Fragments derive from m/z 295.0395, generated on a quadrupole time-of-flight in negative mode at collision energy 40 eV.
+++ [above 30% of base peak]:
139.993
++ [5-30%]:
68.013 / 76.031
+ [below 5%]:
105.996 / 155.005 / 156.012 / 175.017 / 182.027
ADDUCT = [M-H]-
NEUTRAL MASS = 296.0467
FRAGMENTS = 182.027 C8H8NO2S-; 139.993 C6H4O2S-; 105.996 C2H4NO2S-; 76.031 C6H4-; 68.013 C3H2NO-
FORMULA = C12H12N2O5S
RDBE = 8
GROUPS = carboxylic acid; sulfonamide; benzene ring
NAME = 4-{[1-(1,2-oxazol-3-yl)ethyl]sulfamoyl}benzoic acid
SMILES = c1cc(S(=O)(=O)NC(C)c2ccon2)ccc1C(=O)O
